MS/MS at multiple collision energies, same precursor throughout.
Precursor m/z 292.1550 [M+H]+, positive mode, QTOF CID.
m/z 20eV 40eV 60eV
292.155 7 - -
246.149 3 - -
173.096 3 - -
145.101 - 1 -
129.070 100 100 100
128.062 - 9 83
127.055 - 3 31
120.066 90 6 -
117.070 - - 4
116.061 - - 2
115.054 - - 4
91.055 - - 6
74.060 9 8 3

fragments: 129.070 C10H9+; 128.062 C10H8+; 127.055 C10H7+; 120.066 C4H10NO3+
formula: C16H21NO4
smiles: CC(O)(CNC(=O)CC1CCc2ccccc2C1)C(=O)O
